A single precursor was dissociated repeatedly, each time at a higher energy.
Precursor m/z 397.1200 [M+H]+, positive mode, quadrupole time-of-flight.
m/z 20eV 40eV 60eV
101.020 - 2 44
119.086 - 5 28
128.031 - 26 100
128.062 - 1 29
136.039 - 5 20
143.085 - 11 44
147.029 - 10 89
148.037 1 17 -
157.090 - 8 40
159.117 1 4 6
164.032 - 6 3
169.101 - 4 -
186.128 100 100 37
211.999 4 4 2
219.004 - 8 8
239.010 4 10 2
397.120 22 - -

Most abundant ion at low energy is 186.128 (C13H16N+); at high energy it is 128.031 (C6H4F2N+).
{"fragments": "239.010 C7H6F3N2O2S+; 186.128 C13H16N+; 148.037 C6H5F3N+; 143.085 C11H11+; 128.062 C10H8+; 128.031 C6H4F2N+", "formula": "C19H19F3N2O2S", "smiles": "CCc1ccc(C2=CCN(S(=O)(=O)c3cccnc3C(F)(F)F)CC2)cc1"}
